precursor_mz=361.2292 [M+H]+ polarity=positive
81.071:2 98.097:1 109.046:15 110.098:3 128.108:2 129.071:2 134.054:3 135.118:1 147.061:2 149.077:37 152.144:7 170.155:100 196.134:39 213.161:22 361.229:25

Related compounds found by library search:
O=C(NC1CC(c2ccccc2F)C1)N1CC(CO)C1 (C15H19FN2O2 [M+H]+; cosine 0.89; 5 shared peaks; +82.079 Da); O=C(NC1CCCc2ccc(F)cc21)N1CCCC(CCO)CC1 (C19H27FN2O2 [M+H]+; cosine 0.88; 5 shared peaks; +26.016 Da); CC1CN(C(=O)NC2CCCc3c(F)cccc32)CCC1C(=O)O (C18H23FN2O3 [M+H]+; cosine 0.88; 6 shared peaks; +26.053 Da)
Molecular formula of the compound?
C21H29FN2O2
Precursor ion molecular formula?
C21H30FN2O2+
What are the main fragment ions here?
213.161 C11H21N2O2+, 196.134 C11H18NO2+, 170.155 C10H20NO+, 149.077 C10H10F+, 109.046 C7H6F+
Structurally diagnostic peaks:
109.046 = fluorobenzyl
What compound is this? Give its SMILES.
O=C(NC1CCCc2c(F)cccc21)N1CCC(C2CCCCO2)CC1
MS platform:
Bruker timsTOF Pro 2
Energy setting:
20/40/60 eV combined
Collision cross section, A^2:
191.4
